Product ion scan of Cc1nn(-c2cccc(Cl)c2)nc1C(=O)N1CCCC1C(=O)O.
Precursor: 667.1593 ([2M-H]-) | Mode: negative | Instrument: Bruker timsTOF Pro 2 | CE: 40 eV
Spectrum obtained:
[165.0227,7%]
[192.0337,30%]
[261.0916,3%]
[289.0860,24%]
[333.0757,100%]
